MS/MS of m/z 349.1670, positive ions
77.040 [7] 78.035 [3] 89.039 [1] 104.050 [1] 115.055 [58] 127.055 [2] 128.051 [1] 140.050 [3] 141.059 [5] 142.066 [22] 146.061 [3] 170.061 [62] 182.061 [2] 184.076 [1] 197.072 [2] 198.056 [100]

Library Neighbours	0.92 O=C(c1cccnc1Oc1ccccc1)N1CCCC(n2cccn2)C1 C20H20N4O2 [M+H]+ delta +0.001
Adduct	[M+H]+
Formula	C20H20N4O2
Fragments	198.056 C12H8NO2+, 170.061 C11H8NO+, 142.066 C10H8N+, 141.059 C10H7N+, 77.040 C6H5+
Smiles	O=C(c1cccnc1Oc1ccccc1)N1CCCC1Cn1cccn1
Name	2-phenoxy-3-{2-[(1H-pyrazol-1-yl)methyl]pyrrolidine-1-carbonyl}pyridine
Instrument	Bruker timsTOF Pro 2
Collision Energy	60 eV
Ccs	183.6
